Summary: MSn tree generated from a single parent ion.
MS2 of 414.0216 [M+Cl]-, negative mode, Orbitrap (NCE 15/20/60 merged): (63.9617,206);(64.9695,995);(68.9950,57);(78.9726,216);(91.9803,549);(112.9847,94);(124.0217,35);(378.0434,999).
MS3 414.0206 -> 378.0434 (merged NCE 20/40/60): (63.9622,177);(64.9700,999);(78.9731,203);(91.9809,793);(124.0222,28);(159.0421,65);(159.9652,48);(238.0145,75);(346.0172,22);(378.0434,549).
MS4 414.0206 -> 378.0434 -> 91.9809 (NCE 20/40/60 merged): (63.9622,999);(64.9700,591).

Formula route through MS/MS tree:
C15H16ClF3NO3S2- -(ClH)-> C15H15F3NO3S2- -(C14H13F3OS)-> CH2NO2S-
Deduce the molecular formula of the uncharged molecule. C15H16F3NO3S2. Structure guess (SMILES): COC(CNS(=O)(=O)Cc1ccc(C(F)(F)F)cc1)c1ccsc1.
